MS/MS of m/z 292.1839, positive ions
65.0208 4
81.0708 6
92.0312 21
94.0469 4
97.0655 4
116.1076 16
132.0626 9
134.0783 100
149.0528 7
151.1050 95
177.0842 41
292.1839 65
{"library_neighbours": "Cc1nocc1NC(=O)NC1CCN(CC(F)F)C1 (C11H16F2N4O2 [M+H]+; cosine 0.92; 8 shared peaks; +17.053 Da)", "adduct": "[M+H]+", "formula": "C13H23F2N3O2", "fragments": "177.0842 C7H11F2N2O+, 151.1050 C6H13F2N2+, 134.0783 C6H10F2N+", "smiles": "O=C(NCC1CCCOC1)NC1CCN(CC(F)F)C1", "instrument": "Bruker timsTOF Pro 2", "collision_energy": "stepped 20/40/60 eV", "ccs": "165.9"}
